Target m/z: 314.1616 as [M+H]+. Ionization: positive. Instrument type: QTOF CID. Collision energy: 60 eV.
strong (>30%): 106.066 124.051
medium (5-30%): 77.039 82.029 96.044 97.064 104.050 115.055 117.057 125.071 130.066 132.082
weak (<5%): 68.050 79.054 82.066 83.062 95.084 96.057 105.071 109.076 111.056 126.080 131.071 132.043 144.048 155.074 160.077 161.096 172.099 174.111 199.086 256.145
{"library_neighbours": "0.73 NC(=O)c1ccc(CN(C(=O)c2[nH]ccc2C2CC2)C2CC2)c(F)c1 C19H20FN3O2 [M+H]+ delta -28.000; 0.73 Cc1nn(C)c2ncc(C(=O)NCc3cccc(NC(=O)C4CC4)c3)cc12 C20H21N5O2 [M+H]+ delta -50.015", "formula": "C16H19N5O2", "precursor_ion": "C16H20N5O2+", "fragments": "124.051 C5H6N3O+, 106.066 C7H8N+, 104.050 C7H6N+, 82.029 C4H4NO+, 77.039 C6H5+", "diagnostic_ions": "77.039 = phenyl", "rdbe": "10", "smiles": "CN(C(=O)Cc1cnnn1C)C1CCN(c2ccccc2)C1=O"}
